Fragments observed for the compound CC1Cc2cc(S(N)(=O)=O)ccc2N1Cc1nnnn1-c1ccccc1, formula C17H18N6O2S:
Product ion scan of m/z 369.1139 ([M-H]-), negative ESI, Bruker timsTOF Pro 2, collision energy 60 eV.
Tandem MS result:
DOMINANT (>30%)	117.0461; 143.0615
INTERMEDIATE (5-30%)	77.9652 [NO2S-]; 78.9743 [HNO2S-]; 79.9815 [H2NO2S-]; 207.0238
MINOR (<5%)	157.0764; 223.0547 [C10H11N2O2S-]
Collision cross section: 181.1
